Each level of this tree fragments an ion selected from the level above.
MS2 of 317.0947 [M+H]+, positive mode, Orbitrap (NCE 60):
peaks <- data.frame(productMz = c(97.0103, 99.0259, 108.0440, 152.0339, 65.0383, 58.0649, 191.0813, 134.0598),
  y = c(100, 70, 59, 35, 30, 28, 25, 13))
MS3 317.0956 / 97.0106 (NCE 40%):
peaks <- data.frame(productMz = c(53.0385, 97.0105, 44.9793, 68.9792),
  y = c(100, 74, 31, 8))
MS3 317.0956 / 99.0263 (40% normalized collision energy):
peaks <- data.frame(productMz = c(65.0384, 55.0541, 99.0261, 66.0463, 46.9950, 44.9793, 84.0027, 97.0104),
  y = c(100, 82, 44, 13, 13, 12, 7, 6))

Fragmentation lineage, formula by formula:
C16H17N2O3S+, minus C11H12N2O3 gives C5H5S+
C16H17N2O3S+, minus C11H10N2O3 gives C5H7S+
{"formula": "C16H16N2O3S", "smiles": "c1ccsc1CC(=O)Nc1ccc2c(c1)C(=O)N(C)CCO2"}
